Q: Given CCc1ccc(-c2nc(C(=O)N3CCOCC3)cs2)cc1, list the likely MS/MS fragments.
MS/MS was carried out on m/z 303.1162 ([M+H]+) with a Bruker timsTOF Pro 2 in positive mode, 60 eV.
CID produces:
mz_values = [79.055, 103.055, 115.055, 116.050, 117.071, 127.055, 131.074, 133.012, 144.082, 156.082, 160.022, 188.054]
intensity_values = [12, 11, 14, 100, 27, 12, 18, 15, 46, 15, 32, 47]
Collision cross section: 173.4
